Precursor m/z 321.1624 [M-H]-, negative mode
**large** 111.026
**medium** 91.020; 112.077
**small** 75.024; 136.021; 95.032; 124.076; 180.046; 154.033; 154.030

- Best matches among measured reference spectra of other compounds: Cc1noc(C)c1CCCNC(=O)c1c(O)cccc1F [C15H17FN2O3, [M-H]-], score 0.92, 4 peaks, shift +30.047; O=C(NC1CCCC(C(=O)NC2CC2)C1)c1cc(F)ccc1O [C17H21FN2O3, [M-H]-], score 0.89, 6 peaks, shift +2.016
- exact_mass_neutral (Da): 322.1693
- State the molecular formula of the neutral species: C17H23FN2O3
- Any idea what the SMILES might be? CCOc1c(F)cccc1C(=O)NCCNC(=O)C1CCCC1
- Instrument: Bruker timsTOF Pro 2
- Energy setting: 60 eV
- Collision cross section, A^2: 178.8
